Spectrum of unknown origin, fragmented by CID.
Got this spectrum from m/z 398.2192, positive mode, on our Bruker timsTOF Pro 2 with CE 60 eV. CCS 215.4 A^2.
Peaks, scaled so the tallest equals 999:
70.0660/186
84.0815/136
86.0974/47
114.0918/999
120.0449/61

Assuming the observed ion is [M+H]+, M is 398.2192 - 1.0073 = 397.2119 Da.
Tolerance 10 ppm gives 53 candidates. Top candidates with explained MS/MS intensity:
C21H27N5O3 +1.3 ppm, 100%
C18H28FN5O4 -1.5 ppm, 100%
C19H29F2N5S +1.9 ppm, 100%
C20H31NO7 +4.7 ppm, 100%
C19H24FN9 -4.9 ppm, 100%
Spectrum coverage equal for C21H27N5O3 and C20H31NO7. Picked C21H27N5O3, +1.3 ppm, RDBE 11.
Assigned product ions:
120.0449 C7H6NO+, loss of C14H22N4O2
114.0918 C6H12NO+, loss of C15H16N4O2
86.0974 C5H12N+, loss of C16H16N4O3
84.0815 C5H10N+, loss of C16H18N4O3
70.0660 C4H8N+, loss of C17H20N4O3
Putative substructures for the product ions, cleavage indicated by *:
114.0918 *CCN1CCOCC1
ID: CC1CC1C(=O)Nc1ccc(C(=O)Nc2cnn(CCN3CCOCC3)c2)cc1  FORMULA: C21H27N5O3
